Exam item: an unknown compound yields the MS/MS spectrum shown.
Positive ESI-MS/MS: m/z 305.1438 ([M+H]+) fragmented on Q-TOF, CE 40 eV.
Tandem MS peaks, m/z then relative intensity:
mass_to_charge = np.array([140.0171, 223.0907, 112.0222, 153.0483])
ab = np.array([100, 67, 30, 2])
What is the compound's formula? C15H20N4OS. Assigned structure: Cc1cnn(CC2CCCN2C(=O)c2sc(C)nc2C)c1.
